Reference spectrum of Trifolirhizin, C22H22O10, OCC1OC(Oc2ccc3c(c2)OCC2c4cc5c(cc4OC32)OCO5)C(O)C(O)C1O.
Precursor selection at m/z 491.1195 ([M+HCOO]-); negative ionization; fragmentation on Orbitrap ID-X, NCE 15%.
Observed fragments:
30-100%:
44.9980 / 283.0597
5-30%:
491.1169
0-5%:
207.0502 / 445.1105
